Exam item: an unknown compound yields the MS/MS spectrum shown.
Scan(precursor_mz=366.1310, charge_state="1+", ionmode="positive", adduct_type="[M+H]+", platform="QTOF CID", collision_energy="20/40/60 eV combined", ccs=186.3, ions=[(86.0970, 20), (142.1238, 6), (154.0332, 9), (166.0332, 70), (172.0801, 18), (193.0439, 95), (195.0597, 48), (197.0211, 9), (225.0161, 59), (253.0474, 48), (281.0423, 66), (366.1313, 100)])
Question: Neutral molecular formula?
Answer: C17H23N3O2S2
Question: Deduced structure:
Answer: Cc1sc2nc(CSC(C)C(=O)N3CCCCC3)[nH]c(=O)c2c1C
Question: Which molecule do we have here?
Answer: 5,6-dimethyl-2-({[1-oxo-1-(piperidin-1-yl)propan-2-yl]sulfanyl}methyl)-3H,4H-thieno[2,3-d]pyrimidin-4-one
